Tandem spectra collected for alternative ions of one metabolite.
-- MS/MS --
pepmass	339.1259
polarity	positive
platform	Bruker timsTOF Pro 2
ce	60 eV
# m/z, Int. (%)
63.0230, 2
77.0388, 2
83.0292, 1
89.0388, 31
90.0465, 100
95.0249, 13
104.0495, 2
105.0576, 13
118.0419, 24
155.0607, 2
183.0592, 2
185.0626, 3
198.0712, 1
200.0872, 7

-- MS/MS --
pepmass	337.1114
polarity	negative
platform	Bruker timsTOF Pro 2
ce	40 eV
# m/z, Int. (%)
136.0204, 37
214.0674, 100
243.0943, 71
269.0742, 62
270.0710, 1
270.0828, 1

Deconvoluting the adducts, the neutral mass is 338.1186 from 339.1259 as [M+H]+, 338.1187 from 337.1114 as [M-H]-.
Question: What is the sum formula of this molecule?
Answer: C18H15FN4O2
Question: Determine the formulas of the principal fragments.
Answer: from the [M+H]+ precursor, 200.0872 C13H11FN+, 89.0388 C7H5+
Question: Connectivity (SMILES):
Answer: O=C(Nc1ccc(F)cc1)c1ccc(CNC(=O)c2cc[nH]n2)cc1
